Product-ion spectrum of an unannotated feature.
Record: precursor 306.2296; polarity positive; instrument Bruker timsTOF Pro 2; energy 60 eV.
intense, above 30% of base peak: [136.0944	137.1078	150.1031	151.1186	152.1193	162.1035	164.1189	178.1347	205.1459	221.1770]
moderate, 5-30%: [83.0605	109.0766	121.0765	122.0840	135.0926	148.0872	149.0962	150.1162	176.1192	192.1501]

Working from [M+H]+: M = 306.2296 - 1.0073 = 305.2223 Da.
Within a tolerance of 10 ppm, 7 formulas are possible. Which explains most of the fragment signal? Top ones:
C16H27N5O +2.5 ppm, 87%
C14H32N3O2P -2.9 ppm, 28%
C15H31NO5 +6.9 ppm, 22%
Formula C16H27N5O matches the most product ion signal (+2.5 ppm, 6 rings plus double bonds).
Top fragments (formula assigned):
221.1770 C12H21N4+, loss of C4H7NO
205.1459 C11H17N4+, loss of C5H11NO
178.1347 C10H16N3+, loss of C6H12N2O
164.1189 C9H14N3+, loss of C7H14N2O
162.1035 C9H12N3+, loss of C7H16N2O
152.1193 C8H14N3+, loss of C8H14N2O
150.1031 C8H12N3+, loss of C8H16N2O
137.1078 C8H13N2+, loss of C8H15N3O
135.0926 C8H11N2+, loss of C8H17N3O
Conclusion: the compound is Cc1cc(N2CCN(C(=O)NC(C)C)CC2)nc(C(C)C)n1, formula C16H27N5O.
